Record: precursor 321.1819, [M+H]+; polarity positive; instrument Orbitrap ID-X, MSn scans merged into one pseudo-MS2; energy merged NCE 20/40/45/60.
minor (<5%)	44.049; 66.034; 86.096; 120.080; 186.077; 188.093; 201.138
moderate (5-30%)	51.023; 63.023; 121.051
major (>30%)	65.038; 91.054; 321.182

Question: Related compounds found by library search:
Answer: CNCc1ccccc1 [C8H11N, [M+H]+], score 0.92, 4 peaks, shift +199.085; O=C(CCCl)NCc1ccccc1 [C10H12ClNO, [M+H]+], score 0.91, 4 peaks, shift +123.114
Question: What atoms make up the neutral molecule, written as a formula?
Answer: C18H20N6
Question: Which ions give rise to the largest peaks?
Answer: 121.051 C5H5N4+; 91.054 C7H7+; 65.038 C5H5+
Question: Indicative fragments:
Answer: 91.054 = benzyl/tropylium
Question: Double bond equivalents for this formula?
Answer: 12
Question: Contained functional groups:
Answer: tertiary amine; benzene ring; pyrrolidine; pyrazole; pyrimidine
Question: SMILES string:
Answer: c1ccc(CN2CC3CN(c4ncnc5[nH]ncc45)CC3C2)cc1
